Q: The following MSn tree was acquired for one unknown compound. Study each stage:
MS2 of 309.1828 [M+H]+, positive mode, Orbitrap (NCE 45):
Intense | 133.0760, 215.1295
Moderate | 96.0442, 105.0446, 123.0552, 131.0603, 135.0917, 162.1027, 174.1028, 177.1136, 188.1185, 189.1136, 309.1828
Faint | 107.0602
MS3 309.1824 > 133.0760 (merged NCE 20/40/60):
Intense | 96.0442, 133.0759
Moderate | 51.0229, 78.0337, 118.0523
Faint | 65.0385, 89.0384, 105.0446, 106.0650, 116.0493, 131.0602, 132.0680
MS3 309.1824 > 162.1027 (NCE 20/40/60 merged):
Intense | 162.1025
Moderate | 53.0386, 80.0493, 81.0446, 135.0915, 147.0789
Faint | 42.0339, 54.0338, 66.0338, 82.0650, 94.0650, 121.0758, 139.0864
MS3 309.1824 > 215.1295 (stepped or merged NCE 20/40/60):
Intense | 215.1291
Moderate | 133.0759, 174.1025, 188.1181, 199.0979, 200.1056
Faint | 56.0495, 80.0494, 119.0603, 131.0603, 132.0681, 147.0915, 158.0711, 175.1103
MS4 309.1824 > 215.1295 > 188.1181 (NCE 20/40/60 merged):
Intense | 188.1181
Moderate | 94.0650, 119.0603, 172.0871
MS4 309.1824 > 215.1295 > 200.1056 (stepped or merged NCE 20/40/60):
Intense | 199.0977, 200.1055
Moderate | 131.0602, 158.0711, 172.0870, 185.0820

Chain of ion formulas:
C17H21N6+ -(C9H12N4)-> C8H9N2+
C17H21N6+ -(C8H9N3)-> C9H12N3+
C17H21N6+ -(C5H6N2)-> C12H15N4+ -(CHN)-> C11H14N3+
C17H21N6+ -(C5H6N2)-> C12H15N4+ -(CH3)-> C11H12N4+
formula	C17H20N6
smiles	n1c(C)cc(N(C)C2CN(c3ccccn3)C2)n2nc(C)cc12
